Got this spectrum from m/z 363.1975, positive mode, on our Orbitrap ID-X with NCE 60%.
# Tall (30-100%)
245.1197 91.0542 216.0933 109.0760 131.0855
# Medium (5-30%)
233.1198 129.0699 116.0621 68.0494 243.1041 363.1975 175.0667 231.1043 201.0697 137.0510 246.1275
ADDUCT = [M+H]+
FORMULA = C22H23FN4
CLASS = Tetrahydroisoquinolines
SMILES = Cc1nc(Nc2ccc(F)cc2)nc(N2CCc3ccccc3C2C)c1C
NAME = Revaprazan
